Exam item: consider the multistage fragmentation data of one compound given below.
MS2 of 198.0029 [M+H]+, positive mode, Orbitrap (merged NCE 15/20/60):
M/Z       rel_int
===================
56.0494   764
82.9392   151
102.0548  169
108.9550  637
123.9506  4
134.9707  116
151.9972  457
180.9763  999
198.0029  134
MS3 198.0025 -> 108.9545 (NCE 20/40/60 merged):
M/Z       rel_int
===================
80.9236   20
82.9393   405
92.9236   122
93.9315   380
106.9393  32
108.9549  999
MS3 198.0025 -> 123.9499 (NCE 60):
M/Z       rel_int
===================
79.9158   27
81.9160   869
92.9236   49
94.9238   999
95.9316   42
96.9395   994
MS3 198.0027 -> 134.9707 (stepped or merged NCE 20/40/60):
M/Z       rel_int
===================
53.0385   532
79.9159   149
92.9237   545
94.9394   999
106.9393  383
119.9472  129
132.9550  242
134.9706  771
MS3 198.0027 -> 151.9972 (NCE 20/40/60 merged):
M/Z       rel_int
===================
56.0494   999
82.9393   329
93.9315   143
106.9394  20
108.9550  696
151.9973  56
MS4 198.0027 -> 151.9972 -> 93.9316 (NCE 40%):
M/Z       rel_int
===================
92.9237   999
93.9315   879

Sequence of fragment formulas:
C5H12NO2Se+ -(C3H7NO2)-> C2H5Se+
C5H12NO2Se+ -(CH5NO2)-> C4H7Se+
C5H12NO2Se+ -(CH2O2)-> C4H10NSe+ -(C3H8N)-> CH2Se+
Q: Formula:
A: C5H11NO2Se
Q: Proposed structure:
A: C[Se]CCC(N)C(=O)O
Q: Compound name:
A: L-selenomethionine
